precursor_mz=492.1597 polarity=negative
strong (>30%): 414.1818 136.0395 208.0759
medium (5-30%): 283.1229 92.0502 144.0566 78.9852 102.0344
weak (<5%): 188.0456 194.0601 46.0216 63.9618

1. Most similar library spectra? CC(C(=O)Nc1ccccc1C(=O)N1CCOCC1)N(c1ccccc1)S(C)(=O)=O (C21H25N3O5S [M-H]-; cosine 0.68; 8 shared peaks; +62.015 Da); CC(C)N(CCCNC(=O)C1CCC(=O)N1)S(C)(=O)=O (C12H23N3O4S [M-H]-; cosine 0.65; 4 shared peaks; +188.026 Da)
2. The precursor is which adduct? [M-H]-
3. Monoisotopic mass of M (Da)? 493.1671
4. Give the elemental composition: C26H27N3O5S
5. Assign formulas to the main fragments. 414.1818 C25H24N3O3-; 283.1229 C20H15N2-; 92.0502 C6H6N-
6. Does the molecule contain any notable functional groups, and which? amide; aniline nitrogen; sulfonamide; benzene ring; morpholine
7. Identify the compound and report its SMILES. CS(=O)(=O)N(Cc1ccccc1)c1ccccc1C(=O)Nc1ccccc1C(=O)N1CCOCC1
8. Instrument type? Orbitrap ID-X, MSn scans merged into one pseudo-MS2
9. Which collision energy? stepped or merged NCE 15/20/30/40/60
